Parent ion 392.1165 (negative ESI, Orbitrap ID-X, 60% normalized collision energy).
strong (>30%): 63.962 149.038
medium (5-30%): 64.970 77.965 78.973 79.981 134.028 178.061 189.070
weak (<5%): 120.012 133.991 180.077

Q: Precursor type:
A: [M+Cl]-
Q: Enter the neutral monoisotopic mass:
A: 357.1471
Q: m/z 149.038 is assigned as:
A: C4H9N2O2S-
Q: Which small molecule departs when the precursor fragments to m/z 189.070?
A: C7H10ClN3O2
Q: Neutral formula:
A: C14H23N5O4S
Q: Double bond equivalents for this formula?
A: 6
Q: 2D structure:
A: Cn1c(N2CCC(NS(=O)(=O)N3CCCC3)C2)cc(=O)n(C)c1=O
